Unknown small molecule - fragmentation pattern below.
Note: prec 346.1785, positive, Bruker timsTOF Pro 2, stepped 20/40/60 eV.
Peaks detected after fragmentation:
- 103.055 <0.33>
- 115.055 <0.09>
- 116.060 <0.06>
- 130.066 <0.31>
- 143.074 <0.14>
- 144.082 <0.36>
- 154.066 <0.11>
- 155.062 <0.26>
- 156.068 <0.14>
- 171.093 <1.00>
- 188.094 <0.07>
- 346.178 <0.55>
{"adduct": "[M+H]+", "formula": "C19H19N7", "smiles": "Cn1cc(-c2ccccc2CNc2ncnc3c2ncn3C2CC2)cn1"}
